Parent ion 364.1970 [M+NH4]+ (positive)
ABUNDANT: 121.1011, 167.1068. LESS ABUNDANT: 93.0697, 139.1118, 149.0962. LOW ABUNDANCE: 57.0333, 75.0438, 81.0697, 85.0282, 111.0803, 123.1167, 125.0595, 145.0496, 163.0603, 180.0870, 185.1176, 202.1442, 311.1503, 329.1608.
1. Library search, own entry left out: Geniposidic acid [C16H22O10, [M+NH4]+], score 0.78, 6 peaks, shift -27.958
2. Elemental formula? C16H26O8
3. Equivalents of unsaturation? 4
4. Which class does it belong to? Lipids and lipid-like molecules > Prenol lipids > Terpene glycosides
5. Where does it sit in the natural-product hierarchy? Terpenoids / Monoterpenoids
6. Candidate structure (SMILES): CC(=CCO)CCC=C(C)C(=O)OC1OC(CO)C(O)C(O)C1O
7. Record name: [(2S,3R,4S,5S,6R)-3,4,5-trihydroxy-6-(hydroxymethyl)oxan-2-yl] (2E,6E)-8-hydroxy-2,6-dimethylocta-2,6-dienoate
8. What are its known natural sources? Radermachera sinica, Penstemon virens
9. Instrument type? Orbitrap ID-X
10. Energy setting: NCE 15%
